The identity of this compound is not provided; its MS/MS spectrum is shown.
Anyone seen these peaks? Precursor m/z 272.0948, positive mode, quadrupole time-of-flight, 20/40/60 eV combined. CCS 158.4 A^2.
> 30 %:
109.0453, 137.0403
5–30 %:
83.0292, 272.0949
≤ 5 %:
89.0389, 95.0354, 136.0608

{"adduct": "[M+H]+", "formula": "C13H10FN5O", "rdbe": "11", "groups": "amide; benzene ring; pyrimidine; aryl fluoride", "smiles": "Cc1ccc(C(=O)Nc2ccnc3ncnn23)c(F)c1"}
